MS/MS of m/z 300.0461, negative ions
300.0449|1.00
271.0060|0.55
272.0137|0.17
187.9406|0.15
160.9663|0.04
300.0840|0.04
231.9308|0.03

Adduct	[M-H]-
Formula	C13H16ClNO3S
Smiles	CCOc1cc(C(=S)N2CCOCC2)cc(Cl)c1O
Name	2-chloro-6-ethoxy-4-(4-morpholinylcarbothioyl)phenol
Instrument	Orbitrap ID-X
Collision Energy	20% (normalized)
